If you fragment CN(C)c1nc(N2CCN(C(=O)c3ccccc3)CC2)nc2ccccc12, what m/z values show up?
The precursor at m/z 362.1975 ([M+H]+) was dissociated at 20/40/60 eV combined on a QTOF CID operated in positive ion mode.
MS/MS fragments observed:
dominant (> 30 %): 362.1980 [C21H24N5O+] 105.0336 [C7H5O+] 77.0385 [C6H5+] | intermediate (5–30 %): 215.1297 [C12H15N4+] | minor (≤ 5 %): 148.0760 [C9H10NO+] 256.1562 [C14H18N5+] 344.1866 [C21H22N5+] 172.0873 [C10H10N3+] 189.1141 [C10H13N4+] 174.0930 [C11H12NO+]
Ion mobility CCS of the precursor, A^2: 185.9
